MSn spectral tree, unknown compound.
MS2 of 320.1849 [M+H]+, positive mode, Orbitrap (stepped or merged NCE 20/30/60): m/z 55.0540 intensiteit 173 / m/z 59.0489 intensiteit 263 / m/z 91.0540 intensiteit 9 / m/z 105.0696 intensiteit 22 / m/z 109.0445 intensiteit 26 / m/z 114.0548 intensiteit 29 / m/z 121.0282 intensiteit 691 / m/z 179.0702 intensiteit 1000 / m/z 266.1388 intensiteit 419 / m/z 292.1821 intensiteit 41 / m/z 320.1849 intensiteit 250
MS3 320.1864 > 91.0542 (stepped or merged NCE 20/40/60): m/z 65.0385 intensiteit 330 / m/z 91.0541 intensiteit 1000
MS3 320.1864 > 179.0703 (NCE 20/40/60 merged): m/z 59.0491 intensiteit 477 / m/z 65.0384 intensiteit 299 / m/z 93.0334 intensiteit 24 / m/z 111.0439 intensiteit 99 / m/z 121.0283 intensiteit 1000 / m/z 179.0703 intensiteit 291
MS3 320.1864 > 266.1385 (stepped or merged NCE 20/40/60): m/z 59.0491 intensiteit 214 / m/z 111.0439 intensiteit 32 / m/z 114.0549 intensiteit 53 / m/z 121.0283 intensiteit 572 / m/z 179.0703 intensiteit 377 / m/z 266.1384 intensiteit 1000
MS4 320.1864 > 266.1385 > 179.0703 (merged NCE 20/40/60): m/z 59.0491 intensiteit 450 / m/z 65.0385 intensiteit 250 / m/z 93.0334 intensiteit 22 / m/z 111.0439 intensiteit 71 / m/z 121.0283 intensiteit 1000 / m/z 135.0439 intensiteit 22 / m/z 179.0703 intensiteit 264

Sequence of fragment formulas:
C18H26NO4+ -(C11H19NO4)-> C7H7+
C18H26NO4+ -(C8H15NO)-> C10H11O3+
C18H26NO4+ -(C4H6)-> C14H20NO4+ -(C4H9NO)-> C10H11O3+
Molecular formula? C18H25NO4. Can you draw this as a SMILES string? COCCOc1ccc(C(=O)N2CCC(OCC3CC3)C2)cc1.
